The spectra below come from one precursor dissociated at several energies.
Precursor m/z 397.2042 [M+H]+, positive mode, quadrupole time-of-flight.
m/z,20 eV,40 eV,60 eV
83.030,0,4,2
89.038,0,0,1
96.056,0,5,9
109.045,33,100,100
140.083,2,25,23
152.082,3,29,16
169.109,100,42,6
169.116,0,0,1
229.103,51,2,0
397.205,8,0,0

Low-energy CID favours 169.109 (C7H13N4O+), whereas high-energy CID favours 109.045 (C7H6F+).
- Base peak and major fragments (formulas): 229.103 C15H14FO+; 169.109 C7H13N4O+; 152.082 C7H10N3O+; 109.045 C7H6F+
- Proposed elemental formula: C22H25FN4O2
- Molecular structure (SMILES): CC(NCc1nnc2n1CCOCC2)c1ccc(OCc2ccc(F)cc2)cc1
